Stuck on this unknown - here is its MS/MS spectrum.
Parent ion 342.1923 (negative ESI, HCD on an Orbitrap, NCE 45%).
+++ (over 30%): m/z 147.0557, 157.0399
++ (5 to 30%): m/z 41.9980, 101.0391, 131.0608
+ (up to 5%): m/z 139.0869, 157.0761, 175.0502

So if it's [M-H]-, the molecule itself is 342.1923 + 1.0073 = 343.1996 Da.
Only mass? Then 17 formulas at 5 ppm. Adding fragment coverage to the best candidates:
C13H26ClN9 -1.1 ppm, 91%
C11H30FN7S2 +2.2 ppm, 54%
C18H25N5O2 -3.6 ppm, 100%
m/z 41.9980 is explained by C18H25N5O2 as CNO-; no subformula of C13H26ClN9 matches it.
Formula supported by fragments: C18H25N5O2, -3.6 ppm, RDBE 9.
Which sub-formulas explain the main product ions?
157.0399 C9H5N2O-, loss of C9H19N3O
147.0557 C8H7N2O-, loss of C10H17N3O
139.0869 C7H11N2O-, loss of C11H13N3O
131.0608 C8H7N2-, loss of C10H17N3O2
41.9980 CNO-, loss of C17H24N4O; cyanate
Substructures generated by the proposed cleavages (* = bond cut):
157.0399 *C(=O)Cc1[nH]nc2ccccc12
131.0608 *Cc1[nH]nc2ccccc12
The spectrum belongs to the C18H25N5O2 compound CN(C)C(=O)N1CCN(C(=O)Cc2[nH]nc3ccccc23)C(C)(C)C1.
